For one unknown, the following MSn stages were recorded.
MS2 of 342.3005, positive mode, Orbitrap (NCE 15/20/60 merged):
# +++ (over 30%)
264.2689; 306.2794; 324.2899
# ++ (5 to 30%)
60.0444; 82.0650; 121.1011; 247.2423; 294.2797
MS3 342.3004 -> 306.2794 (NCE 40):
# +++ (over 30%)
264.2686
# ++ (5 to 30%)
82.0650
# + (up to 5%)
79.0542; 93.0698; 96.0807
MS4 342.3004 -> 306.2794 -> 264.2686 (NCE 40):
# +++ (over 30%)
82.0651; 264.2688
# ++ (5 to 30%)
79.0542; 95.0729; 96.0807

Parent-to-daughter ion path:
C20H40NO3+ -(H4O2)-> C20H36NO+ -(C2H2O)-> C18H34N+
1. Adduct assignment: [M+H]+
2. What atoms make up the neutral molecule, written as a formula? C20H39NO3
3. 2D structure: CCCCCCCCCCCCCC=CC(O)C(CO)NC(C)=O
4. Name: N-acetylsphingosine
